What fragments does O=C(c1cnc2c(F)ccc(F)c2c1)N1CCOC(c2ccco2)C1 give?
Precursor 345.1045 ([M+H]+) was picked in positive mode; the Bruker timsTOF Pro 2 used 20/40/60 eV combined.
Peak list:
126.0345  7.7
144.0252  5.2
146.0408  15.1
150.0553  2.3 [C8H8NO2+]
152.0712  5.0
154.0413  3.4
164.0315  40.2 [C9H4F2N+]
166.0472  29.7 [C9H6F2N+]
192.0264  30.8 [C10H4F2NO+]
194.0419  100.0 [C10H6F2NO+]
210.0369  3.5
216.0648  2.1
235.0687  7.2 [C12H9F2N2O+]
236.0526  2.7 [C12H8F2NO2+]
258.0737  4.1
274.0674  2.4
277.0788  4.0 [C14H11F2N2O2+]
345.1054  88.0 [C18H15F2N2O3+]
